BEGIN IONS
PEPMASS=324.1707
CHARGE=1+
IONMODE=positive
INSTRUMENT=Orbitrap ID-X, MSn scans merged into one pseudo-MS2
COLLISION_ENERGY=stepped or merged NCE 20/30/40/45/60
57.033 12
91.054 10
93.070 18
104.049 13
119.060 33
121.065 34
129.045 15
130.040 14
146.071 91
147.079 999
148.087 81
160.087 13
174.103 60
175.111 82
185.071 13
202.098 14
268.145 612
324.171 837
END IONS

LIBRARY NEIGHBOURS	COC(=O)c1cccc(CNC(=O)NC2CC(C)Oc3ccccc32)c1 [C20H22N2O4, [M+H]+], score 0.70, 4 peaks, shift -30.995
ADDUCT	[M+H]+
CANDIDATE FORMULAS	C19H21N3O2 (+0.1 ppm), C9H19F2N9O2 (+1.4 ppm), C17H26NO3P (-5.0 ppm); 15 CHNOPSFCl formulas within 5 ppm
FORMULA	C19H21N3O2
FRAGMENTS	268.145 C16H18N3O+; 174.103 C10H12N3+; 148.087 C8H10N3+; 147.079 C8H9N3+; 146.071 C8H8N3+
RDBE	11
SMILES	CCC(=O)N=c1n(C)c2ccccc2n1CCOc1ccccc1
